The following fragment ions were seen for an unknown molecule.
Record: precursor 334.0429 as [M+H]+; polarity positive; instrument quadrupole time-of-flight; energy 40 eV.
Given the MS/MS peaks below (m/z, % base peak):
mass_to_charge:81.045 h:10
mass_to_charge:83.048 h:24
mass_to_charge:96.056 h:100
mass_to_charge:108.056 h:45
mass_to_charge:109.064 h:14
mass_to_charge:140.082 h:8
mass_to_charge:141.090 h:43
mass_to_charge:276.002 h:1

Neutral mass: 333.0350. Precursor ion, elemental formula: C12H14ClFN3O3S+. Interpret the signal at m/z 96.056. C4H6N3+. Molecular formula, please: C12H13ClFN3O3S. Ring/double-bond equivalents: 7. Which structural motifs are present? methoxy, sulfonamide, benzene ring, pyrazole, aryl fluoride, aryl chloride. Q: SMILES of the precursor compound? COCCn1ccc(NS(=O)(=O)c2cc(F)ccc2Cl)n1.
